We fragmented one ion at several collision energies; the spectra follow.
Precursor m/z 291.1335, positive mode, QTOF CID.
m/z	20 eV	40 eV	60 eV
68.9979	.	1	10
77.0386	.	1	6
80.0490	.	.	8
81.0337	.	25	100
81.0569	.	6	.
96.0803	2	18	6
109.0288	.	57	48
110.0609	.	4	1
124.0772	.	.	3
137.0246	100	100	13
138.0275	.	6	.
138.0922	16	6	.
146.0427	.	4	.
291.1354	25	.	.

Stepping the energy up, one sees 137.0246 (C7H5O3+) lose its lead to 81.0337 (C5H5O+).
ADDUCT	[M+H]+
FORMULA	C15H18N2O4
SMILES	Cc1noc(C)c1C(C)CNC(=O)c1cc(O)cc(O)c1
